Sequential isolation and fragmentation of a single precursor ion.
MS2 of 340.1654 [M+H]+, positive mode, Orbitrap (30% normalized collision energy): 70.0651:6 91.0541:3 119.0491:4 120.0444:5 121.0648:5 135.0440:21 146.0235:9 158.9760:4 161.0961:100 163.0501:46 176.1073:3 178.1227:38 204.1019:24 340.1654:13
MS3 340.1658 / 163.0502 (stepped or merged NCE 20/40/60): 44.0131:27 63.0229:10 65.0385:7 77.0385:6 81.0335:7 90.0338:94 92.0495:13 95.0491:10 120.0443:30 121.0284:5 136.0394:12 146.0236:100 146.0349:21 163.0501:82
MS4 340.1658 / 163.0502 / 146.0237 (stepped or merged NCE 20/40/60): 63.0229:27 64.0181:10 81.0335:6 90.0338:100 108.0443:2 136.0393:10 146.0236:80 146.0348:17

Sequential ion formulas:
C19H22N3O3+, minus C11H15NO gives C8H7N2O2+, minus H3N gives C8H4NO2+
Formula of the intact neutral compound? C19H21N3O3
Give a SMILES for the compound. C(=O)(Nc1ccc(C(N)=O)cc1)N1CCC(c2ccc(OC)cc2)C1
